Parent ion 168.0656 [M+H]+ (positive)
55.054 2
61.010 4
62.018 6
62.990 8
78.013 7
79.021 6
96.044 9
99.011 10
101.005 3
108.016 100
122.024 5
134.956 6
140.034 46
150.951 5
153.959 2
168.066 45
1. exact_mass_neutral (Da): 167.0582
2. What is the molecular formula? C8H9NO3
3. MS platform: Orbitrap ID-X
4. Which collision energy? 30% (normalized)
